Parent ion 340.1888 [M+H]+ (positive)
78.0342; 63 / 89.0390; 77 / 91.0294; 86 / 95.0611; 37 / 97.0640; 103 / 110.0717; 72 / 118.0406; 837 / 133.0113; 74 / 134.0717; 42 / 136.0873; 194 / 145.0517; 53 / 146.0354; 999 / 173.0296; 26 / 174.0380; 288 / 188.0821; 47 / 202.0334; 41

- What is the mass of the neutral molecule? 339.1808
- Formula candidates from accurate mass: C16H34ClNS2 (-1.8 ppm), C17H21N7O (+2.3 ppm), C9H22F5N7O (+2.7 ppm), C13H26FN3O6 (+2.8 ppm); 33 CHNOPSFCl formulas within 10 ppm
- So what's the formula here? C17H21N7O
- For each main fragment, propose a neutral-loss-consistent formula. 146.0354 C7H4N3O+; 136.0873 C7H10N3+; 118.0406 C6H4N3+
- What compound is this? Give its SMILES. Cc1nnc2n1CC(NC(=O)c1cnc3c(cnn3C(C)C)c1)CC2
- MS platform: Bruker timsTOF Pro 2
- Collision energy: 60 eV
- CCS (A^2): 190.7
